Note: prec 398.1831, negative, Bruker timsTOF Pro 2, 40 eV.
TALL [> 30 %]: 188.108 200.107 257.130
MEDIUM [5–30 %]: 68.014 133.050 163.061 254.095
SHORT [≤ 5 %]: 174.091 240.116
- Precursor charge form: [M+HCOO]-
- Candidate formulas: C19H23N5O2 (-0.8 ppm), C14H23F4N5O (+2.9 ppm), C13H28ClN5O4 (+5.4 ppm), C11H24FN7O5 (+7.4 ppm); 31 CHNOPSFCl formulas within 10 ppm
- Which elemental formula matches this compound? C19H23N5O2
- Assign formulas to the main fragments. 257.130 C15H17N2O2-; 200.107 C13H14NO-; 188.108 C12H14NO-; 163.061 C7H7N4O-; 68.014 C3H2NO-
- Structural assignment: CNC(=O)C1Cn2c(C)nnc2CN1C(=O)c1ccc2c(c1)CCCC2
